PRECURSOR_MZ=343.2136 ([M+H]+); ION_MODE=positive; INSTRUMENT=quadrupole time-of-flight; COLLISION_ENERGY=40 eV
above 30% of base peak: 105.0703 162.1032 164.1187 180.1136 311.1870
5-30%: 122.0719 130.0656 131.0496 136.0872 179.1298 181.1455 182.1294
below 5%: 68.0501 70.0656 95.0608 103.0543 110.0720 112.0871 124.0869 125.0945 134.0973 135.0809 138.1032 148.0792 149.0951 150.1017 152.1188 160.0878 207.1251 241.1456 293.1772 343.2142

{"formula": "C19H26N4O2", "smiles": "COCc1cccc(CC(=O)NC2CCc3nc(C(C)C)nn3C2)c1", "name": "2-[3-(methoxymethyl)phenyl]-N-[2-(propan-2-yl)-5H,6H,7H,8H-[1,2,4]triazolo[1,5-a]pyridin-6-yl]acetamide"}
